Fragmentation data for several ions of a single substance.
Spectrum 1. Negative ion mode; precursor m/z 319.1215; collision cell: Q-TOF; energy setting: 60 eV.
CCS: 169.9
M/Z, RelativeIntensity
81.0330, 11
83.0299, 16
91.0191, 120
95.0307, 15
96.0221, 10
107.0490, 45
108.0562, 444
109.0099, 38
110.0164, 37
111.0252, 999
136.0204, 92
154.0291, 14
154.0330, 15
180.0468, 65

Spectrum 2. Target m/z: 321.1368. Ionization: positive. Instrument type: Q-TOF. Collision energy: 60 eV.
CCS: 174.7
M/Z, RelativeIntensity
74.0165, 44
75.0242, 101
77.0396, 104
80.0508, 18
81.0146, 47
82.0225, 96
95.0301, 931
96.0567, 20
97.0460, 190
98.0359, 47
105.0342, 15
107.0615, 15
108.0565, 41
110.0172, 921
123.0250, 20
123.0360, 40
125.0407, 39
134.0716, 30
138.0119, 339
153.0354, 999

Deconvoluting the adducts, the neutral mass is 320.1288 from 319.1215 as [M-H]-, 320.1295 from 321.1368 as [M+H]+.
{"formula": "C15H17FN4O3", "fragments": "from the [M-H]- precursor, 180.0468 C9H7FNO2-, 136.0204 C7H3FNO-, 111.0252 C6H4FO-, 108.0562 C5H6N3-, 91.0191 C6H3O-", "smiles": "COc1ccc(F)cc1C(=O)NCC1CCC(c2ncn[nH]2)O1"}
